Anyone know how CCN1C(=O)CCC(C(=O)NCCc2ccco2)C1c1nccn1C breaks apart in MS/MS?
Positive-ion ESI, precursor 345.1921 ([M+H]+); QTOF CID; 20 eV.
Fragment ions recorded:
	(83.0608, 53) (C4H7N2+)
	(126.0917, 48) (C7H12NO+)
	(138.1030, 72) (C7H12N3+)
	(163.0870, 117) (C9H11N2O+)
	(189.0662, 54) (C10H9N2O2+)
	(206.0925, 21) (C10H12N3O2+)
	(206.1290, 29) (C11H16N3O+)
	(208.1448, 579) (C11H18N3O+)
	(234.1239, 597) (C12H16N3O2+)
	(263.1401, 40) (C14H19N2O3+)
	(300.1347, 365) (C16H18N3O3+)
	(345.1926, 1000) (C18H25N4O3+)
